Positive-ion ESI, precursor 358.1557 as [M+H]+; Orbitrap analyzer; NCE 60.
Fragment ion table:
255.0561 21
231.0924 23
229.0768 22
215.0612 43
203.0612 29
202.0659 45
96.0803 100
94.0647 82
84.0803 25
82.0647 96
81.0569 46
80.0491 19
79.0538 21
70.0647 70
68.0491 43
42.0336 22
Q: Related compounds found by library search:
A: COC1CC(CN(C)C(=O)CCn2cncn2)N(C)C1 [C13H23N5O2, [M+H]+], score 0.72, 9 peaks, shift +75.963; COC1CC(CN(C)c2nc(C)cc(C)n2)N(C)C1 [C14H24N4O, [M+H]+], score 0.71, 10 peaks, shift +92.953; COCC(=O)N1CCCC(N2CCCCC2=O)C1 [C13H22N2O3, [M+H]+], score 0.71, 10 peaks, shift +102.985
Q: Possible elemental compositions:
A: C15H24F4NO2P (+1.0 ppm), C19H20FN3O3 (-1.2 ppm), C22H19N3O2 (+2.0 ppm), C12H25F2N5OS2 (+4.4 ppm), C16H21F2N3O4 (-4.4 ppm); 36 CHNOPSFCl formulas within 5 ppm
Q: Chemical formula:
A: C19H20FN3O3
Q: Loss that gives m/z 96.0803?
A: C13H11FN2O3
Q: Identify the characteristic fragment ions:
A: 70.0647 = pyrrolinium (proline/pyrrolidine immonium)
Q: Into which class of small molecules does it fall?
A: Organoheterocyclic compounds > Quinolines and derivatives > Quinoline carboxylic acids
Q: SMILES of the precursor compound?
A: N1(C)CC2CC1CN2c1cc2c(cc1F)c(=O)c(C(=O)O)cn2C1CC1
Q: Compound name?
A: Danofloxacin
